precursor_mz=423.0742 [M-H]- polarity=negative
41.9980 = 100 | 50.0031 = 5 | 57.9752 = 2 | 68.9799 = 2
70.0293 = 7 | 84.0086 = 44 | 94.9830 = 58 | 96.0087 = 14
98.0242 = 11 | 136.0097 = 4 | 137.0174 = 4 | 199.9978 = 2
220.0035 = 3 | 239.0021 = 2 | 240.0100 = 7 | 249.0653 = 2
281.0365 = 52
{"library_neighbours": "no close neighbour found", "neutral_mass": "424.0817", "formula": "C18H15F3N4O3S", "precursor_ion": "C18H14F3N4O3S-", "fragments": "281.0365 C13H8F3N2S-; 137.0174 C6H5N2S-; 98.0242 C4H4NO2-; 96.0087 C4H2NO2-; 84.0086 C3H2NO2-; 70.0293 C3H4NO-; 50.0031 C3N-; 41.9980 CNO-", "smiles": "Cc1nn(-c2cccc(C(F)(F)F)c2)c2sc(C(=O)NCC3CNC(=O)O3)cc12", "instrument": "Orbitrap ID-X", "collision_energy": "NCE 60%"}
